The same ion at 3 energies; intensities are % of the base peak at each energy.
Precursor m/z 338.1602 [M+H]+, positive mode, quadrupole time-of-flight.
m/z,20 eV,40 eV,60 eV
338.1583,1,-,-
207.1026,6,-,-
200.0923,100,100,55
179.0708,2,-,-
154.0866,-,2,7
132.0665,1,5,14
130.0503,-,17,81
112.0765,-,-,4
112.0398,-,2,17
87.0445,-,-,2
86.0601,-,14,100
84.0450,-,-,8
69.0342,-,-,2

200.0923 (C9H14NO4+) is most intense at low collision energy but is overtaken by 86.0601 (C4H8NO+) at high collision energy.
{"fragments": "200.0923 C9H14NO4+; 132.0665 C5H10NO3+; 130.0503 C5H8NO3+; 112.0398 C5H6NO2+; 86.0601 C4H8NO+", "formula": "C17H23NO6", "smiles": "CCOc1ccccc1OCCCC(=O)N1CCOCC1C(=O)O", "name": "4-[4-(2-ethoxyphenoxy)butanoyl]morpholine-3-carboxylic acid"}
